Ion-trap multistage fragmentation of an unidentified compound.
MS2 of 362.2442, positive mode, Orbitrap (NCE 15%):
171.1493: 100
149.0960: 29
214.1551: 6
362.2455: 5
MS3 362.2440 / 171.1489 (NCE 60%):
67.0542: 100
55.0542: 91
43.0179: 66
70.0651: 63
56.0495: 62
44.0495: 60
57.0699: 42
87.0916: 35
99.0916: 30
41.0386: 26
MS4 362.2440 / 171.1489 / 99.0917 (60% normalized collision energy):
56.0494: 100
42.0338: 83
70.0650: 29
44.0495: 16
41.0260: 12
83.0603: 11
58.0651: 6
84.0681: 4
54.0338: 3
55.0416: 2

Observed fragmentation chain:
C20H32N3O3+, minus C11H13NO2 gives C9H19N2O+, minus C4H8O gives C5H11N2+
1. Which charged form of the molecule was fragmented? [M+H]+
2. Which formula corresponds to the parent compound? C20H31N3O3
3. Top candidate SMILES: COc1ccc(C)cc1C(C)NC(=O)N1CCN(C2CCOCC2)CC1
